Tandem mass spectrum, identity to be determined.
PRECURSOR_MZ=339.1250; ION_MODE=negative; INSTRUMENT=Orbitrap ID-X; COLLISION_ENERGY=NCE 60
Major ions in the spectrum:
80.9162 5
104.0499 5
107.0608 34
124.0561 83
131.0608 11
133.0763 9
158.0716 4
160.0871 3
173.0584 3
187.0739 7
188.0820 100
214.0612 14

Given [M-H]-, one obtains M = 339.1250 + 1.0073 = 340.1323 Da.
Considering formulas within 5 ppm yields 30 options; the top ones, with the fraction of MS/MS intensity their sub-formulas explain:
C11H14F2N10O +0.8 ppm, 93%
C18H17FN4O2 -3.8 ppm, 98%
C9H19F2N8O2P -4.1 ppm, 98%
Result: C18H17FN4O2 (-3.8 ppm, RDBE 12). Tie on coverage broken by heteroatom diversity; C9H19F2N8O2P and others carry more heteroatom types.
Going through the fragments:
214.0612 C11H8N3O2-, loss of C7H8FN
188.0820 C10H10N3O-, loss of C8H6FNO
187.0739 C10H9N3O-, loss of C8H7FNO
133.0763 C8H9N2-, loss of C10H7FN2O2
131.0608 C8H7N2-, loss of C10H9FN2O2
124.0561 C7H7FN-, loss of C11H9N3O2
104.0499 C7H6N-, loss of C11H10FN3O2
Cleaved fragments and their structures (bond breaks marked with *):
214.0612 *C(=O)Nc1c(C)nc2cc(C)ccn2c1=O
188.0820 *Nc1c(C)nc2cc(C)ccn2c1=O
187.0739 *Nc1c(C)nc2cc(C)ccn2c1=O
124.0561 *Nc1ccc(C)c(F)c1
Taken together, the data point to Cc1ccn2c(=O)c(NC(=O)Nc3ccc(C)c(F)c3)c(C)nc2c1 (C18H17FN4O2).
